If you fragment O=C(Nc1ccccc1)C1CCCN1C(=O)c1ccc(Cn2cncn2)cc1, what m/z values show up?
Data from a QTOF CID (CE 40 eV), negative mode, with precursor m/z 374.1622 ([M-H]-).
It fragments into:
TALL (30-100%) at m/z 68.0255 [C2H2N3-] 92.0505 [C6H6N-] 186.0936 [C12H12NO-].
MEDIUM (5-30%) at m/z 158.0720 [C9H8N3-] 172.0755 [C11H10NO-] 187.0504 [C10H7N2O2-] 189.1040 [C11H13N2O-] 227.0935 [C12H11N4O-] 277.1096 374.1617 [C21H20N5O2-].
SHORT (0-5%) at m/z 281.1050 [C15H13N4O2-].
CCS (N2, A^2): 192.6
